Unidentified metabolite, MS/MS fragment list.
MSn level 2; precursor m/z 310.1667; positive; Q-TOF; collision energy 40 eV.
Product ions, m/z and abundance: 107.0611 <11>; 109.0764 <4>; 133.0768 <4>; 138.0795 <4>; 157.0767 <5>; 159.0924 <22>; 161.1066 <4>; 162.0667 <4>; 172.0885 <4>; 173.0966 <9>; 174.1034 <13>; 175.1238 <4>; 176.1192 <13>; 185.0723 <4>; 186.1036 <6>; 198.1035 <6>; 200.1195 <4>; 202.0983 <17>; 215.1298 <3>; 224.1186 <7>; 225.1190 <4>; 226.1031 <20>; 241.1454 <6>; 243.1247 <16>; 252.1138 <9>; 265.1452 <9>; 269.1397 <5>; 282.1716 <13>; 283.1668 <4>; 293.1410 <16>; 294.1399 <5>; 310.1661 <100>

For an [M+H]+ ion, the uncharged species has mass 310.1667 - 1.0073 = 309.1594 Da.
For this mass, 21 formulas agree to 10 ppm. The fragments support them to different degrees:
C9H21ClFN9 +0.6 ppm, 66%
C17H19N5O +1.5 ppm, 87%
C14H20FN5O2 -2.2 ppm, 74%
C15H24N3O2P -3.8 ppm, 77%
Note: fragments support C17H19N5O best. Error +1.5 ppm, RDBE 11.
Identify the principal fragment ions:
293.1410 C17H17N4O+, loss of ammonia (H3N)
282.1716 C16H20N5+, loss of carbon monoxide (CO)
186.1036 C11H12N3+, loss of C6H8N2O
176.1192 C10H14N3+, loss of C7H6N2O
174.1034 C10H12N3+, loss of C7H8N2O
159.0924 C10H11N2+, loss of C7H9N3O
107.0611 C6H7N2+, loss of C11H13N3O
Here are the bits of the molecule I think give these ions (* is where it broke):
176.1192 *N(*)c1nc(C2CC2)nc2c1CCC2
174.1034 *N(*)c1nc(C2CC2)nc2c1CCC2
159.0924 *c1nc(C2CC2)nc2c1CCC2
Match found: C17H19N5O / Cc1nc(O)c2c(n1)CN(c1nc(C3CC3)nc3c1CCC3)C2
